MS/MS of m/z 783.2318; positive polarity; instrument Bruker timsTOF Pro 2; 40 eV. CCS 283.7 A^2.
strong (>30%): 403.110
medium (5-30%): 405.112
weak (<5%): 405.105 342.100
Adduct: [2M+Na]+
Neutral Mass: 380.1206
Formula: C18H21FN2O4S
